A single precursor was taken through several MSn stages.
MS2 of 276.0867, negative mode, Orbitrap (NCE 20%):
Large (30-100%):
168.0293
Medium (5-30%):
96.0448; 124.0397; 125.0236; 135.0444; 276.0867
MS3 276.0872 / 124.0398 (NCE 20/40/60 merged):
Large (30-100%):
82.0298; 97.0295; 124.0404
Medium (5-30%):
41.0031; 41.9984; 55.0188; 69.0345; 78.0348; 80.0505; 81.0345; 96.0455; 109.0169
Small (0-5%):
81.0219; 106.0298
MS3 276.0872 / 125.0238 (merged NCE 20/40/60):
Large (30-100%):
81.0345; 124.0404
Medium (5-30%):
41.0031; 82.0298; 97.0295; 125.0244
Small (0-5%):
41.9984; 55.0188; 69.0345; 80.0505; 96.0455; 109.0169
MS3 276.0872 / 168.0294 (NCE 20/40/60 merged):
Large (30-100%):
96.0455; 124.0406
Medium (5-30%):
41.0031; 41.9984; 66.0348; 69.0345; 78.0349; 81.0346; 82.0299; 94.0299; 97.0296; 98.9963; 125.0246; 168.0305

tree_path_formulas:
C14H14NO5-, minus C8H8O3 gives C6H6NO2-
C14H14NO5-, minus C8H9NO2 gives C6H5O3-
C14H14NO5-, minus C7H8O gives C7H6NO4-
{"adduct": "[M-H]-", "formula": "C14H15NO5", "smiles": "C(=O)(OCc1ccccc1)N1CC(=O)CCC1C(=O)O"}
